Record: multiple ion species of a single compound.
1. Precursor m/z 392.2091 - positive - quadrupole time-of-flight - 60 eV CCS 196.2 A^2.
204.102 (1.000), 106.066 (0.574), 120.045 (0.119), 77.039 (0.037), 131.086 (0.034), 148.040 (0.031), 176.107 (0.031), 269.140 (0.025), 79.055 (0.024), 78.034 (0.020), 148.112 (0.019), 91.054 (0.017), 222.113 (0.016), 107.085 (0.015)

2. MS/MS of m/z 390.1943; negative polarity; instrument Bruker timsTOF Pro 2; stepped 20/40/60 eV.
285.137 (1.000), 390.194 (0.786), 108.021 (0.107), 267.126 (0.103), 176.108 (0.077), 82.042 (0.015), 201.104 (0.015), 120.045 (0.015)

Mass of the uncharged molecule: 391.2018 from 392.2091 as [M+H]+, 391.2016 from 390.1943 as [M-H]-.
FORMULA: C22H25N5O2
FRAGMENTS: from the [M+H]+ precursor, 204.102 C12H14NO2+; 148.040 C8H6NO2+; 120.045 C7H6NO+; 106.066 C7H8N+; 77.039 C6H5+
SMILES: CC1(C)CCc2[nH]c(=O)c(C(=O)Nc3ccn(CCc4ccncc4)n3)cc2C1
NAME: 6,6-dimethyl-2-oxo-N-{1-[2-(pyridin-4-yl)ethyl]-1H-pyrazol-3-yl}-1,2,5,6,7,8-hexahydroquinoline-3-carboxamide
